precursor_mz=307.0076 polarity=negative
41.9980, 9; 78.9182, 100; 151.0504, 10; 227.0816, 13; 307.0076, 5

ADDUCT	[M-H]-
NEUTRAL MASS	308.0160
FORMULA	C13H13BrN2O2
SMILES	O=C1C=C(NNC(=O)c2ccccc2Br)CCC1
NAME	2-bromo-N'-(3-oxo-1-cyclohexen-1-yl)benzohydrazide
INSTRUMENT	Orbitrap ID-X
COLLISION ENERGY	NCE 30%
